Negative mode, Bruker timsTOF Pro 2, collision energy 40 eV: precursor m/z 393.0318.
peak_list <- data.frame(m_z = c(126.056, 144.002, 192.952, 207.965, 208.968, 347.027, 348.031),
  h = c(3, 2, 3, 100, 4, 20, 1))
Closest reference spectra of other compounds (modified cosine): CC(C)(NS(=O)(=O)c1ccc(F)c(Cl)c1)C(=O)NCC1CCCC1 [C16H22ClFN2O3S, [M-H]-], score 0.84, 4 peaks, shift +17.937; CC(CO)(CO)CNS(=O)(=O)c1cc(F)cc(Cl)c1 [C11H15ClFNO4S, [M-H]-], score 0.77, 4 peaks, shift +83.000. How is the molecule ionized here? [M+HCOO]-. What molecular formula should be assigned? C13H14ClFN2O4S. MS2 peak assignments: 347.027 C13H13ClFN2O4S-; 207.965 C6H4ClFNO2S-; 126.056 C6H8NO2-. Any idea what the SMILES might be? C12(CC(O)CNC1=O)CN(S(=O)(=O)c1ccc(F)c(Cl)c1)C2. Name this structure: 2-(3-chloro-4-fluorobenzenesulfonyl)-8-hydroxy-2,6-diazaspiro[3.5]nonan-5-one.
